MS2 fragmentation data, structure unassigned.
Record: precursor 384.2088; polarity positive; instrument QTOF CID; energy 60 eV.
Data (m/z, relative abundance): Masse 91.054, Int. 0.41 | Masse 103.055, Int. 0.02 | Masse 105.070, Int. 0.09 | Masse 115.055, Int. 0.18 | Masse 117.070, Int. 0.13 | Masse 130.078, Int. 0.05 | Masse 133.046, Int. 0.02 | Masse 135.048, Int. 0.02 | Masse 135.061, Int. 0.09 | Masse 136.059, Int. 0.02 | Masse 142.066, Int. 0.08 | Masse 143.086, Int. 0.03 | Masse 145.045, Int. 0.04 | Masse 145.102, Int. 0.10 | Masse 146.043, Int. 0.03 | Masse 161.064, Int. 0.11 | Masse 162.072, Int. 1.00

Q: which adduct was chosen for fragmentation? [M+H]+. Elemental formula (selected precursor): C22H27FN3O2+. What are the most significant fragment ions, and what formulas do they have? 162.072 C10H9FN+; 115.055 C9H7+; 91.054 C7H7+. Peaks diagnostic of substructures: 91.054 = benzyl/tropylium. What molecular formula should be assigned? C22H26FN3O2. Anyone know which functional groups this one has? alcohol; urea; benzene ring; indole; aryl fluoride. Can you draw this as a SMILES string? CC(CO)(CNC(=O)NCCc1c[nH]c2ccc(F)cc12)Cc1ccccc1.
